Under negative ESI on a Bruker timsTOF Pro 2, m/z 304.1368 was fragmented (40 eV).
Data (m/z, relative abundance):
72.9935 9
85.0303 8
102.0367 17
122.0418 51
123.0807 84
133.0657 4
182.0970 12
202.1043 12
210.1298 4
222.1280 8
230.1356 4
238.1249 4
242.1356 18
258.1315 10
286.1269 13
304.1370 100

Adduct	[M-H]-
Formula	C14H21F2NO4
Smiles	CCC(F)(F)C(=O)N1CCC(C2CCC(C(=O)O)O2)CC1
